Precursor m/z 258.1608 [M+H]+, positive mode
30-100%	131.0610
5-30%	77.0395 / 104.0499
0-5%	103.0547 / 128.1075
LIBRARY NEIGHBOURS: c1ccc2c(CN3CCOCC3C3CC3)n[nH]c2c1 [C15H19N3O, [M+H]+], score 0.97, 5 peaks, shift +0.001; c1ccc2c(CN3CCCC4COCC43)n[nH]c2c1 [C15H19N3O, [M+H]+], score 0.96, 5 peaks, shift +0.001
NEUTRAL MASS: 257.1528
FORMULA: C15H19N3O
DIAGNOSTIC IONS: 77.0395 = phenyl
SMILES: c1ccc2c(CN3CCOCC34CCC4)n[nH]c2c1
INSTRUMENT: Bruker timsTOF Pro 2
COLLISION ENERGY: 40 eV
CCS: 160.7
